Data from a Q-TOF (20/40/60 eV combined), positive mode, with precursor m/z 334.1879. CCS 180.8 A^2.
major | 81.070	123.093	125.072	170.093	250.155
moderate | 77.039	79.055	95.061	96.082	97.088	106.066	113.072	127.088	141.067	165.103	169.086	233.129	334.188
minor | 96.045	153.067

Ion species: [M+H]+. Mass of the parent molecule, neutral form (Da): 333.1801. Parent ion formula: C16H24N5O3+. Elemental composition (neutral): C16H23N5O3. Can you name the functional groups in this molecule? secondary amine; pyrimidine. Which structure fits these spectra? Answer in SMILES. c1(CNC2(c3noc(C)n3)CCCCC2)cc(=O)n(C)c(=O)n1C.
